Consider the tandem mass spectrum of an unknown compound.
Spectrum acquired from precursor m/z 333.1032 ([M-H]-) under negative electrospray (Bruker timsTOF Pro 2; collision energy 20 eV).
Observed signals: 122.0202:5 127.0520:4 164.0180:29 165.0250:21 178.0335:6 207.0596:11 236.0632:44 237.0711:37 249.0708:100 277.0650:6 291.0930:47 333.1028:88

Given [M-H]-, one obtains M = 333.1032 + 1.0073 = 334.1105 Da.
Of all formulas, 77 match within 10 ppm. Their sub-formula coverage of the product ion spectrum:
C15H18N4O3S +1.5 ppm, 100%
C12H19FN4O4S -1.9 ppm, 100%
C13H20FN2O5P +3.3 ppm, 100%
Result: C15H18N4O3S (+1.5 ppm, RDBE 9). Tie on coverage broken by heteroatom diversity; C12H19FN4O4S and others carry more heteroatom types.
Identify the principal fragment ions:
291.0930 C13H15N4O2S-, loss of ketene (C2H2O)
249.0708 C12H13N2O2S-, loss of C3H4N2O
237.0711 C11H13N2O2S-, loss of C4H4N2O
236.0632 C11H12N2O2S-, loss of C4H5N2O
207.0596 C10H11N2OS-, loss of C5H6N2O2
178.0335 C9H8NOS-, loss of C6H9N3O2
164.0180 C8H6NOS-, loss of C7H11N3O2
127.0520 C5H7N2O2-, loss of C10H10N2OS
122.0202 C7H6S-, loss of C8H11N4O3
Final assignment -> N-{2-[(4-{[(3-methyl-1,2,4-oxadiazol-5-yl)methyl]sulfanyl}phenyl)formamido]ethyl}acetamide, C15H18N4O3S, C(C)(=O)NCCNC(=O)c1ccc(SCc2nc(C)no2)cc1
